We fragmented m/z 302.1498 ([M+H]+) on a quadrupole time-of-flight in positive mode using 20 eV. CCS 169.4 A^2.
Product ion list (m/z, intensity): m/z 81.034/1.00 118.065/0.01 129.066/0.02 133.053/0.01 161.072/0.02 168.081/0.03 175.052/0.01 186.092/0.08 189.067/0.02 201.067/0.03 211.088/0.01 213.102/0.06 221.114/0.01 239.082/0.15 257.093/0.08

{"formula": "C16H19N3O3", "smiles": "o1cccc1CN(CC(=O)NC(=O)NCC)c1ccccc1"}
